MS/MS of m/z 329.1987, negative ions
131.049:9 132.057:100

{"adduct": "[M-H]-", "neutral_mass": "330.2056", "formula": "C18H26N4O2", "fragments": "132.057 C7H6N3-", "smiles": "C(CCC(=O)Nc1nc2ccccc2n1CC)NC(=O)C(C)(C)C", "instrument": "Bruker timsTOF Pro 2", "collision_energy": "60 eV", "ccs": "185.7"}
